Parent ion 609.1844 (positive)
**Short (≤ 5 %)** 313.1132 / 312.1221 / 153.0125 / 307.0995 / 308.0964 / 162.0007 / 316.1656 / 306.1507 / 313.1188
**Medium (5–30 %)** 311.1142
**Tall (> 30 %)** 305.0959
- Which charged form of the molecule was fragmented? [2M+H]+
- Best-fit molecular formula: C15H16N2O3S
- Elucidated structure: O=C(O)CC1CCN(C(=O)c2ccc3ncsc3c2)CC1
- Instrument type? Bruker timsTOF Pro 2
- CE: 20 eV
- Collision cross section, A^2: 230.3
